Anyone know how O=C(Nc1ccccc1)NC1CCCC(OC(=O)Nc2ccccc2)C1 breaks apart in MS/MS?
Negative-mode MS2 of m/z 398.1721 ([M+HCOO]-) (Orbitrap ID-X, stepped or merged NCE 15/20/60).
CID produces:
352.1660 7
233.1291 100
140.0711 34
92.0500 44
44.9977 7
41.9980 10
